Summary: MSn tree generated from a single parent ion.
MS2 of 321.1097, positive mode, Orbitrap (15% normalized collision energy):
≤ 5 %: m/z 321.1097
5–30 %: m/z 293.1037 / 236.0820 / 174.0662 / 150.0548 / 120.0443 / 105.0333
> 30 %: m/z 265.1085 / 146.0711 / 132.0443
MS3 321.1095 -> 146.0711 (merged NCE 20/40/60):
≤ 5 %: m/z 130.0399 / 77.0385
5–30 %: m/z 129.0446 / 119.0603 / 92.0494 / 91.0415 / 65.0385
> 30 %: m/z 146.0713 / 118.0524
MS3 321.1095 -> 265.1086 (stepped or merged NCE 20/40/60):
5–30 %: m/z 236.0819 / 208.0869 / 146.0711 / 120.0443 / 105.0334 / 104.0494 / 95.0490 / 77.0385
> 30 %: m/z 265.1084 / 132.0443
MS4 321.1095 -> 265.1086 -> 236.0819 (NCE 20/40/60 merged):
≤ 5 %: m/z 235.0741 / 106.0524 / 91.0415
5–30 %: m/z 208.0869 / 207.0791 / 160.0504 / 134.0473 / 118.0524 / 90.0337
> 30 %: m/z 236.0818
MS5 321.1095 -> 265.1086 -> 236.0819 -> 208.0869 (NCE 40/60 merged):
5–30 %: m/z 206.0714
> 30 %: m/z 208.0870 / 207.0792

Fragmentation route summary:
C16H13N6O2+ -(C8H5N3O2)-> C8H8N3+
C16H13N6O2+ -(CN2O)-> C15H13N4O+ -(CH3N)-> C14H10N3O+ -(CO)-> C13H10N3+
1. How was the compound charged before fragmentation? [M+H]+
2. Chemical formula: C16H12N6O2
3. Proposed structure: O=C(Cn1nnc2ccccc2c1=O)Nc1nc2ccccc2[nH]1
4. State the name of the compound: N-(1H-benzimidazol-2-yl)-2-(4-oxo-1,2,3-benzotriazin-3(4H)-yl)acetamide
